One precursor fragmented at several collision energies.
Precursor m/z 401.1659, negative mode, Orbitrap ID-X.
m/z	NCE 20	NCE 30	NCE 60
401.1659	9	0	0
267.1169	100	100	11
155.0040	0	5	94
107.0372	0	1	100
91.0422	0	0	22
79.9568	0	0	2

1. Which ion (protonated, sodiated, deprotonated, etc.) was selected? [M-H]-
2. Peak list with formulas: 267.1169 C13H19N2O2S-; 91.0422 C6H5N-
3. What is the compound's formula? C20H26N4O3S
4. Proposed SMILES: CC1CC(C)CN(S(=O)(=O)c2ccc(NC(=O)NCc3cccnc3)cc2)C1
